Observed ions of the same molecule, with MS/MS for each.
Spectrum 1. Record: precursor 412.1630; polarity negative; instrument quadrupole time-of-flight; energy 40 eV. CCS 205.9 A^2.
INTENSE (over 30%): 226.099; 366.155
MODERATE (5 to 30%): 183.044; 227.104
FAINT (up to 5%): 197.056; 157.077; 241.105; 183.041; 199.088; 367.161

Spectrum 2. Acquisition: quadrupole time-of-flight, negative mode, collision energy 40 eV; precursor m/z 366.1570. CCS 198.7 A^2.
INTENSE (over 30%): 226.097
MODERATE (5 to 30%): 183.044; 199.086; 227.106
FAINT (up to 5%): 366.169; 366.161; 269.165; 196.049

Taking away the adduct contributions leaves 367.1648 from 412.1630 as [M+HCOO]-; 367.1643 from 366.1570 as [M-H]-.
{"formula": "C19H21N5O3", "fragments": "from the [M+HCOO]- precursor, 366.155 C19H20N5O3-; 226.099 C13H12N3O-", "name": "N-{1-[6-(furan-2-yl)-1-(propan-2-yl)-1H-pyrazolo[3,4-b]pyridine-4-carbonyl]azetidin-3-yl}acetamide", "smiles": "CC(=O)NC1CN(C(=O)c2cc(-c3ccco3)nc3c2cnn3C(C)C)C1"}
